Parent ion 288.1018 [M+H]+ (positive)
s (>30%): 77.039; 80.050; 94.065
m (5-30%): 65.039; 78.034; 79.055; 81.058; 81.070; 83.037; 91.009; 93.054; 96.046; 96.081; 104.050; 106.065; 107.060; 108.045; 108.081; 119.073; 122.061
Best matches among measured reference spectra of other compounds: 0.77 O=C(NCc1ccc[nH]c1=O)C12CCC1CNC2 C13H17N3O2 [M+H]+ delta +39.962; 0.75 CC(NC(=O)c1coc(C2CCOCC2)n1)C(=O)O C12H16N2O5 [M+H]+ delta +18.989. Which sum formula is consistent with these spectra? C11H17N3O4S. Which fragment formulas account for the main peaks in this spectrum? 94.065 C6H8N+; 80.050 C5H6N+; 77.039 C6H5+. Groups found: carboxylic acid; nitrile; sulfonamide; pyrrolidine. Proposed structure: CC1C2CN(S(=O)(=O)N(C)CCC#N)C1(C(=O)O)C2. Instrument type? Bruker timsTOF Pro 2. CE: 60 eV. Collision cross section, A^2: 152.4.
